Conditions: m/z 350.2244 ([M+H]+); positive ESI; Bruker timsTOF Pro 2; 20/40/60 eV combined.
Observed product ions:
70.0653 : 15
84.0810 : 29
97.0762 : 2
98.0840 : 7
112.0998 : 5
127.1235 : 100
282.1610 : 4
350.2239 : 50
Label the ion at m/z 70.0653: C4H8N+. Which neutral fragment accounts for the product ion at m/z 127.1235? C12H14FNO2. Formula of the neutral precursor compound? C19H28FN3O2. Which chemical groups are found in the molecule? amide, tertiary amine, benzene ring, piperazine, aryl fluoride. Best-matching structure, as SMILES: C1(Oc2cc(F)ccc2NC(=O)C(C)N2CCN(C)CC2)CCCC1.
